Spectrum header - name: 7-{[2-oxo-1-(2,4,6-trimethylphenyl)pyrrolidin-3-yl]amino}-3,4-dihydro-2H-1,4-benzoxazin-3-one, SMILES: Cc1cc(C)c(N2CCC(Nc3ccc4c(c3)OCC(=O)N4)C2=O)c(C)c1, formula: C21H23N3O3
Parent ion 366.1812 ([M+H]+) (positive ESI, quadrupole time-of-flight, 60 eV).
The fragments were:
m/z (Th) | relative abundance
:--- | :---
80.050 | 164
94.053 | 182
108.069 | 186
119.086 | 211
135.056 | 999
136.063 | 794
148.113 | 325
164.059 | 743
